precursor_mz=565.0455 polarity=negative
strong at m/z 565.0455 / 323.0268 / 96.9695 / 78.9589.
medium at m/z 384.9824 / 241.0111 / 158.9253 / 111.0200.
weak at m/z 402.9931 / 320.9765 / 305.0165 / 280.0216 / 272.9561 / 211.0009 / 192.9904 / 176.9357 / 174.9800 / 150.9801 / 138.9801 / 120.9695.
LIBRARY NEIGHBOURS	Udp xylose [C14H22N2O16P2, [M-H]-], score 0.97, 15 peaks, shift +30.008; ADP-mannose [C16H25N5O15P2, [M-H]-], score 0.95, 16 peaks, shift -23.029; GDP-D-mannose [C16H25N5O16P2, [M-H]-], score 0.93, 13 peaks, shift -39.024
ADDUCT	[M-H]-
FORMULA	C15H24N2O17P2
FRAGMENTS	158.9253 HO6P2-; 96.9695 H2O4P-; 78.9589 O3P-
CLASS	Nucleosides, nucleotides, and analogues > Pyrimidine nucleotides > Pyrimidine nucleotide sugars
SMILES	O=c1ccn(C2OC(COP(=O)(O)OP(=O)(O)OC3OC(CO)C(O)C(O)C3O)C(O)C2O)c(=O)[nH]1
NAME	UDP-D-glucose
REPORTED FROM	Streptomyces hygroscopicus, Homo sapiens, Glycine max, among others
INSTRUMENT	Orbitrap ID-X
COLLISION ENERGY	NCE 20/30/60 merged
